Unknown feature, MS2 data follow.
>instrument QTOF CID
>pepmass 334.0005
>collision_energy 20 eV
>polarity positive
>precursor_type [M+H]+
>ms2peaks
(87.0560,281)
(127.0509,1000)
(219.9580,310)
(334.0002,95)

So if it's [M+H]+, the molecule itself is 334.0005 - 1.0073 = 332.9932 Da.
Elemental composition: C11H10BrF2N3O2, +2.3 ppm, RDBE 7.
Assign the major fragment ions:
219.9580 C7H5BrF2N+, loss of C4H6N2O2
127.0509 C5H7N2O2+, loss of C6H4BrF2N
87.0560 C3H7N2O+, loss of C8H4BrF2NO
Substructure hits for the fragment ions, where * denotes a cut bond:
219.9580 *CNc1cc(Br)c(F)cc1F
127.0509 *CC(=O)N1CCNC1=O
87.0560 *N1CCNC1=O
Hence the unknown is O=C(CNc1cc(Br)c(F)cc1F)N1CCNC1=O, corresponding to C11H10BrF2N3O2.
